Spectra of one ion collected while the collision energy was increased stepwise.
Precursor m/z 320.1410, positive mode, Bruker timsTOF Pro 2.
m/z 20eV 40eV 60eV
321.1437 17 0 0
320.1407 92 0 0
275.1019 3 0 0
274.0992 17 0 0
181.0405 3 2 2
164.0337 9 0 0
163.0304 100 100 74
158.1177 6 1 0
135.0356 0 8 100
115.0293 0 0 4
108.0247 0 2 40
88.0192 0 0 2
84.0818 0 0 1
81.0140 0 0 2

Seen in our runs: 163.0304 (C8H4FN2O+) tops the low-energy scan, 135.0356 (C7H4FN2+) tops the high-energy scan.
Identify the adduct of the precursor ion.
[M+H]+
Which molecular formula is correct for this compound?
C16H18FN3O3
Structure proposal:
CCOC(=O)C1CCCN(C(=O)c2c(F)ccc3[nH]cnc23)C1
